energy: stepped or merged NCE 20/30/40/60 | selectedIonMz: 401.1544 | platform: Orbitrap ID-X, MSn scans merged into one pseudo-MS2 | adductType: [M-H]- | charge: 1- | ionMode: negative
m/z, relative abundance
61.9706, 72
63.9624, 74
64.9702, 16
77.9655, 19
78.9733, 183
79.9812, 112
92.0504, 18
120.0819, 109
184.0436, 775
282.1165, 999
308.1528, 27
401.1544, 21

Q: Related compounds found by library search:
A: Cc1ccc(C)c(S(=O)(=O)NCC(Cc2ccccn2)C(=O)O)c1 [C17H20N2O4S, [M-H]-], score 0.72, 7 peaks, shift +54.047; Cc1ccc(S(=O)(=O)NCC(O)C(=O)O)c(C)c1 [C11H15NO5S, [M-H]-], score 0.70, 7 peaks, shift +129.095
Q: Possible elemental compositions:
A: C21H26N2O4S (+0.9 ppm), C22H22N6S (-2.5 ppm), C14H20F6N6O (+3.5 ppm), C18H25ClF2N4O2 (-4.3 ppm); 66 CHNOPSFCl formulas within 5 ppm
Q: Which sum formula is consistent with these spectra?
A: C21H26N2O4S
Q: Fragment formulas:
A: 282.1165 C14H20NO3S-, 184.0436 C8H10NO2S-, 120.0819 C8H10N-, 79.9812 H2NO2S-, 78.9733 HNO2S-, 63.9624 O2S-, 61.9706 NOS-
Q: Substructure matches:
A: sulfonamide; carbamate; benzene ring
Q: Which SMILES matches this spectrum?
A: Cc1ccc(C)c(S(=O)(=O)NC2CCCC(OC(=O)Nc3ccccc3)C2)c1
